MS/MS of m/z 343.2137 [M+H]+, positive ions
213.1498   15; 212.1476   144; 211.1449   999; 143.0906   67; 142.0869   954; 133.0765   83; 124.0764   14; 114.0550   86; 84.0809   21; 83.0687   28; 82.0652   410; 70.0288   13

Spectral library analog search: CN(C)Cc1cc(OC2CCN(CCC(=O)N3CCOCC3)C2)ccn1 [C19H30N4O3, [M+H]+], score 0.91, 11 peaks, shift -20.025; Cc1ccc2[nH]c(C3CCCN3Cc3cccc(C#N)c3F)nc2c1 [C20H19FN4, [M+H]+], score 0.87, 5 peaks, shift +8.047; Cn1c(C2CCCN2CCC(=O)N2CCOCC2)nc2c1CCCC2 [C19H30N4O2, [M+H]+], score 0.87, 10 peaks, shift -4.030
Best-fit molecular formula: C19H26N4O2
Does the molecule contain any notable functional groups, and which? amide; tertiary amine; benzene ring; morpholine; pyrrolidine; imidazole
In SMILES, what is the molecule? Cn1c(C2CCCN2CCC(=O)N2CCOCC2)nc2ccccc21
Name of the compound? 3-[2-(1-methyl-1H-1,3-benzodiazol-2-yl)pyrrolidin-1-yl]-1-(morpholin-4-yl)propan-1-one
Which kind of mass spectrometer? Bruker timsTOF Pro 2
Collision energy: 40 eV
CCS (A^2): 183.2
